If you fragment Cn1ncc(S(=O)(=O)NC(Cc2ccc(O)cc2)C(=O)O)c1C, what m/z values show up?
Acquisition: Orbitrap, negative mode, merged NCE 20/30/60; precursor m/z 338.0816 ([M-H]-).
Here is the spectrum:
peak_mz	relative abundance %
72.0088	2
77.9651	6
95.0611	16
119.0501	7
159.0233	100
163.0399	7
174.0343	7
338.0813	46
